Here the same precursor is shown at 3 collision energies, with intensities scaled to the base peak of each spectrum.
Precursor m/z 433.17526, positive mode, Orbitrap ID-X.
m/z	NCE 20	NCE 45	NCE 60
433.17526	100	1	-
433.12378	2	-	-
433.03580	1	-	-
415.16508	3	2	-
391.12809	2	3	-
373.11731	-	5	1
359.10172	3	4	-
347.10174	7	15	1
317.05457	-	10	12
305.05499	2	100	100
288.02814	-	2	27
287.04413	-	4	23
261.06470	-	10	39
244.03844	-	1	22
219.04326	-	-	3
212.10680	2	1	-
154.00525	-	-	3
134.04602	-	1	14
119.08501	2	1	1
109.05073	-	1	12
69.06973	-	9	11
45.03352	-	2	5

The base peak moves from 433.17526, C20H26ClN6O3+, at the lowest energy to 305.05499, C12H10ClN6O2+, at the highest.
1. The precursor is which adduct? [M+H]+
2. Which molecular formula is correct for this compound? C20H25ClN6O3
3. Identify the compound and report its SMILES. CC(C)C(CO)Nc1nc(Nc2ccc(C(=O)O)c(Cl)c2)c2ncn(C(C)C)c2n1
4. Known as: Purvalanol B
